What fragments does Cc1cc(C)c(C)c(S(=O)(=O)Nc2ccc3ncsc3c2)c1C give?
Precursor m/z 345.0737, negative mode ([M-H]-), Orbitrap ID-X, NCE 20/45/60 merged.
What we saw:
m=345.073 i=100; m=148.010 i=80; m=281.111 i=12; m=147.002 i=8; m=211.971 i=7; m=149.017 i=5; m=57.975 i=5; m=191.040 i=4; m=149.097 i=2
